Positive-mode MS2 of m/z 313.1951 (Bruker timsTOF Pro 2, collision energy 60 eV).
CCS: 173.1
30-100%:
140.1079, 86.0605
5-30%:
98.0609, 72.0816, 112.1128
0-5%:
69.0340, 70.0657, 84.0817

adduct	[M+H]+
formula	C16H28N2O2S
smiles	CSC1CCCC(NC(=O)C(C(C)C)N2CCCC2=O)C1
name	3-methyl-N-[3-(methylsulfanyl)cyclohexyl]-2-(2-oxopyrrolidin-1-yl)butanamide
